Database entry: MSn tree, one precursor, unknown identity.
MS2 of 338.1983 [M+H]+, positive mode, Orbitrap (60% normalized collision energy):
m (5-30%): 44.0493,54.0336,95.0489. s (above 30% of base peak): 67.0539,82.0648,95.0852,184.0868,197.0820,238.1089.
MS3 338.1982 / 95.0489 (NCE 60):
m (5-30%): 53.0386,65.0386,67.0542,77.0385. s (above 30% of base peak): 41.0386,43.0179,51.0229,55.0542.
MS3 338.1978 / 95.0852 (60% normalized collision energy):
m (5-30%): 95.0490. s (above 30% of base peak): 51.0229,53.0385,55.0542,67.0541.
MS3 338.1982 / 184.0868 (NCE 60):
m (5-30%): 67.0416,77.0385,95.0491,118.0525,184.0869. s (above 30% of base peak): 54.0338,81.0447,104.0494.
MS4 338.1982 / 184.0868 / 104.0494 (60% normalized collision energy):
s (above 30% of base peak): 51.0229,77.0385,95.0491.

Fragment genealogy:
C19H24N5O+, minus C13H17N5 gives C6H7O+
C19H24N5O+, minus C12H13N5O gives C7H11+
Formula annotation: C19H23N5O
Connectivity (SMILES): CN(CC1CCCCC1O)c1ccc2nnc(-c3ccccc3)n2n1
